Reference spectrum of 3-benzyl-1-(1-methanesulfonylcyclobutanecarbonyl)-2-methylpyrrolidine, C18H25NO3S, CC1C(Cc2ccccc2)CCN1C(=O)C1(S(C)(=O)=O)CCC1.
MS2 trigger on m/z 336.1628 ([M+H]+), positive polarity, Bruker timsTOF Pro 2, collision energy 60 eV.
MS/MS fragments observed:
[65.0383:3.2;71.0491:22.3;77.0385:3.6;79.0542:3.4;81.0335:2.7;82.0649:2.8;91.0546:100.0;96.0454:3.3;98.0602:3.1;99.0447:3.2;103.0544:2.5;105.0703:8.8;110.0605:2.2;115.0546:31.5;117.0703:52.1;128.0628:4.2;129.0701:6.1;131.0856:5.5;136.0756:2.1;143.0863:2.0]
